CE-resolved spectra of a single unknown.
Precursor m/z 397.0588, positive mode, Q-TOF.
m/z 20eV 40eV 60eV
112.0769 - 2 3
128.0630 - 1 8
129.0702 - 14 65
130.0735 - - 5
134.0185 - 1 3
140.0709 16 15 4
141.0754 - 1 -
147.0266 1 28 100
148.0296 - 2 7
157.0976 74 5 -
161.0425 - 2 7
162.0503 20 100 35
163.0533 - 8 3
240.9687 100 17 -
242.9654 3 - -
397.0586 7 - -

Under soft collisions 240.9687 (C10H10BrS+) leads; under hard collisions 147.0266 (C9H7S+) leads.
{"adduct": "[M+H]+", "fragments": "240.9687 C10H10BrS+; 162.0503 C10H10S+; 157.0976 C7H13N2O2+; 147.0266 C9H7S+; 140.0709 C7H10NO2+", "formula": "C17H21BrN2O2S", "smiles": "CC1CC(C(=O)NC2c3cc(Br)ccc3SCC2C)CC(=O)N1", "name": "N-(6-bromo-3-methyl-3,4-dihydro-2H-1-benzothiopyran-4-yl)-2-methyl-6-oxopiperidine-4-carboxamide"}
